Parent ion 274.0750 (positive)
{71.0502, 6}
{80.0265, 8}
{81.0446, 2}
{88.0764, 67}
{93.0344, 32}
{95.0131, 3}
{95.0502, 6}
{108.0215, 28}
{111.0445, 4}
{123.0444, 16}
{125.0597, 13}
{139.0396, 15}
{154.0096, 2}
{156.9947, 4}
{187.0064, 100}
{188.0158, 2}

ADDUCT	[M+H]+
FORMULA	C11H15NO5S
FRAGMENTS	187.0064 C7H7O4S+; 93.0344 C6H5O+; 88.0764 C4H10NO+
SMILES	COc1cccc(O)c1S(=O)(=O)NC1CCOC1
INSTRUMENT	Bruker timsTOF Pro 2
COLLISION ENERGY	stepped 20/40/60 eV
CCS	153.4
